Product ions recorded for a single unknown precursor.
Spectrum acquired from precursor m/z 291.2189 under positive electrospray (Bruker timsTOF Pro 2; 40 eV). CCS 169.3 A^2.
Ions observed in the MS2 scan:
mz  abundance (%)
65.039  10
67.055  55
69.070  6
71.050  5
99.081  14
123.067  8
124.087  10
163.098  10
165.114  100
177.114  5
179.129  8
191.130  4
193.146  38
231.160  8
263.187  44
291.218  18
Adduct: [M+H]+
Precursor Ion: C16H27N4O+
Formula: C16H26N4O
Groups: methoxy; aniline nitrogen; pyrrolidine
Smiles: COC(Cn1c(C2CCC2)nnc1N1CCCC1)C1CC1
